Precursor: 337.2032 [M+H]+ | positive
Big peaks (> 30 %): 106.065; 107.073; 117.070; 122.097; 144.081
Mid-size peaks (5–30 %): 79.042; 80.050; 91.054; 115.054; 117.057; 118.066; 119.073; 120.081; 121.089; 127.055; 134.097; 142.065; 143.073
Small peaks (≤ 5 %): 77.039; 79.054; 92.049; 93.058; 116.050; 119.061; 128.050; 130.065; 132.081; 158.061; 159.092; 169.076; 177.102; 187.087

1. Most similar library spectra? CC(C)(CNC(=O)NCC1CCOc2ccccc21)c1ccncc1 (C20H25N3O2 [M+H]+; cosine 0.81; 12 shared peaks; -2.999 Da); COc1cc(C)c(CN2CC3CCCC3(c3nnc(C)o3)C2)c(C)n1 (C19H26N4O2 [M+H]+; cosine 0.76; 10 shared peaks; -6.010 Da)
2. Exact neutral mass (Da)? 336.1950
3. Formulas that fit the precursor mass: C20H24N4O (+2.7 ppm), C19H28O5 (+6.7 ppm), C17H28N4OS (-7.3 ppm), C17H34ClO2P (-7.6 ppm); 25 CHNOPSFCl formulas within 10 ppm
4. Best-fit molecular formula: C20H24N4O
5. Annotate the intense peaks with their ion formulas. 144.081 C10H10N+; 107.073 C7H9N+; 106.065 C7H8N+
6. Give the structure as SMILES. N(CC(C)(C)c1ccncc1)C(=O)NCCc1cccc2[nH]ccc12
7. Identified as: 3-[2-(1H-indol-4-yl)ethyl]-1-[2-methyl-2-(pyridin-4-yl)propyl]urea
8. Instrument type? Bruker timsTOF Pro 2
9. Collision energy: 60 eV
10. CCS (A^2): 173.4
